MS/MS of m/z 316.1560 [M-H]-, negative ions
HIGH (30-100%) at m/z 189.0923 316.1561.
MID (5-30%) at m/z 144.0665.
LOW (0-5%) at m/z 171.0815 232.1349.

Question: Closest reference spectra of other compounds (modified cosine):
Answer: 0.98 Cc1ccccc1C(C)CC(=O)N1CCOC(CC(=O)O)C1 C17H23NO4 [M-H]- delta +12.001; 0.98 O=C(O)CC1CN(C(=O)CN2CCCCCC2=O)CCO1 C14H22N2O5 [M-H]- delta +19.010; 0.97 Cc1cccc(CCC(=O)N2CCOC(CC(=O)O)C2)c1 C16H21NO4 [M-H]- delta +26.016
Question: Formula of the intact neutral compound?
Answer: C18H23NO4
Question: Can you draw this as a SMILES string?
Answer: O=C(O)CC1CN(C(=O)CC2CCc3ccccc3C2)CCO1
Question: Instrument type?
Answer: Bruker timsTOF Pro 2
Question: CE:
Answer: 20/40/60 eV combined
Question: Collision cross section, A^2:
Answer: 180.9
